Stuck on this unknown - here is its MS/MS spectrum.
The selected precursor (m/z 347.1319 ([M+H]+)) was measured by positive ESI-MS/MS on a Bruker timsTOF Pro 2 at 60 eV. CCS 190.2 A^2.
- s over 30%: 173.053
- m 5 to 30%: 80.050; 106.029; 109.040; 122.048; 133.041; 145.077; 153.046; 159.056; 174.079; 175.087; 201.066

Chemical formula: C17H16F2N4O2. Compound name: N-(2-cyclopropyl-1,3-benzoxazol-6-yl)-1-(2,2-difluoroethyl)-3-methyl-1H-pyrazole-4-carboxamide. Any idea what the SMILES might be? Cc1nn(CC(F)F)cc1C(=O)Nc1ccc2nc(C3CC3)oc2c1.
